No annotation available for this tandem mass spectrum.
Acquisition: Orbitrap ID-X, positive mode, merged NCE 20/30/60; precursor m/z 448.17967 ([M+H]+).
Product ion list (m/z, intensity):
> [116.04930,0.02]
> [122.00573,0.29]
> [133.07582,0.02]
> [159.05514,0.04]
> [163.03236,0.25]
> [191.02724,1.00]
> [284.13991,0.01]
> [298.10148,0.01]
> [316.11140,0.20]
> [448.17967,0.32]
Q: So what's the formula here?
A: C24H25N5O2S
Q: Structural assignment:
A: Cc1ccccc1-c1noc(CC2CCCN(C(=O)c3cc(-c4cccs4)nn3C)C2)n1
